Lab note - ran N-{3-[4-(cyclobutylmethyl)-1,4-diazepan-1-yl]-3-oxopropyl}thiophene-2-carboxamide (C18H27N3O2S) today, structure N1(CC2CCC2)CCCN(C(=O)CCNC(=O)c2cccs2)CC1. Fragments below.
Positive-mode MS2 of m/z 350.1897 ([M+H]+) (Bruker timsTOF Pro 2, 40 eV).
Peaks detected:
mz,intensity,formula
101.1078,98,C5H13N2+
110.9903,999,C5H3OS+
112.0761,252,C6H10NO+
140.0168,356,C6H6NOS+
169.1704,414,C10H21N2+
180.1390,133,C11H18NO+
182.0275,222,C8H8NO2S+
223.1809,124,C13H23N2O+
CCS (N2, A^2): 177.6
